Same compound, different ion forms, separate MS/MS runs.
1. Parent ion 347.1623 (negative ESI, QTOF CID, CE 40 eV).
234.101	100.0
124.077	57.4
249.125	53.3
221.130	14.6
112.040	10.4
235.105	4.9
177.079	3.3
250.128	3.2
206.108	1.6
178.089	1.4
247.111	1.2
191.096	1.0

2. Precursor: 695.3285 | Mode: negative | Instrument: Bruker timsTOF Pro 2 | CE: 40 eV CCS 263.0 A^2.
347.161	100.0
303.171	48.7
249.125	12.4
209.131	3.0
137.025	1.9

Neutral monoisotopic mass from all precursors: 348.1696 from 347.1623 as [M-H]-; 348.1679 from 695.3285 as [2M-H]-.
formula: C18H24N2O5
fragments: from the [2M-H]- precursor, 347.161 C18H23N2O5-, 303.171 C17H23N2O3-, 249.125 C13H17N2O3-, 209.131 C11H17N2O2-
smiles: Cc1oc(CN(C)C(=O)C2CC(=O)N(C3CCCC3)C2)cc1C(=O)O
name: 5-{[1-(1-cyclopentyl-5-oxopyrrolidin-3-yl)-N-methylformamido]methyl}-2-methylfuran-3-carboxylic acid
